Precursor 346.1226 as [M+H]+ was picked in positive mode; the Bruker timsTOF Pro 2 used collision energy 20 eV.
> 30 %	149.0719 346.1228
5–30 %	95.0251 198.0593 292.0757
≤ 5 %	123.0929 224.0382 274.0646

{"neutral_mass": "345.1147", "precursor_ion": "C17H20N3O3S+", "fragments": "292.0757 C13H14N3O3S+; 198.0593 C9H12NO2S+; 149.0719 C8H9N2O+; 95.0251 C4H3N2O+", "formula": "C17H19N3O3S", "rdbe": "10", "groups": "amide, benzene ring, pyrazole", "smiles": "O=C(NCC1CS(=O)(=O)c2ccccc21)c1cnn(C2CCC2)c1", "name": "1-cyclobutyl-N-[(1,1-dioxo-2,3-dihydro-1lambda6-benzothiophen-3-yl)methyl]-1H-pyrazole-4-carboxamide"}
